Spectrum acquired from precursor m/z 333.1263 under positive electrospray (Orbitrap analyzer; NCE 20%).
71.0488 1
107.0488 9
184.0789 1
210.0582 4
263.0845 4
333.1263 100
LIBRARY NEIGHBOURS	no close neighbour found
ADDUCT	[M+H]+
FORMULA	C17H20N2O3S
FRAGMENTS	263.0845 C13H15N2O2S+; 210.0582 C10H12NO2S+; 107.0488 C7H7O+
SMILES	Cc1nc(C2CCCOC2)sc1C(=O)NCc1cccc(O)c1
